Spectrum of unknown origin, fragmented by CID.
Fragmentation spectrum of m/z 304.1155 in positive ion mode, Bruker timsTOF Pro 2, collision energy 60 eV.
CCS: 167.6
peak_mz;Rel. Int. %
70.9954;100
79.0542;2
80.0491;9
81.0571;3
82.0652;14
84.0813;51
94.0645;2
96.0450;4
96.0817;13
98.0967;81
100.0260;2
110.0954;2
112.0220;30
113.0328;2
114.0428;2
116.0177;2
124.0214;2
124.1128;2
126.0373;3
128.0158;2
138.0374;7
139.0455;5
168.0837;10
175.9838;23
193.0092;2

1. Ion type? [M+H]+
2. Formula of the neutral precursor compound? C12H21N3O2S2
3. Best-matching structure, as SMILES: CNCC1CCN(S(=O)(=O)c2sc(C)nc2C)CC1
4. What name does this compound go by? ({1-[(2,4-dimethyl-1,3-thiazol-5-yl)sulfonyl]piperidin-4-yl}methyl)(methyl)amine
